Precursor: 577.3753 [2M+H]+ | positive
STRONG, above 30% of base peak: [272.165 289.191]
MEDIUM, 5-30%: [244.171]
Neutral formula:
C17H24N2O2
Putative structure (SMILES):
COc1cccc2c1CCC2(N)C(=O)NC1CCCCC1
Which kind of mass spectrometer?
Bruker timsTOF Pro 2
Which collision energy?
20 eV
Collision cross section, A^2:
246.3
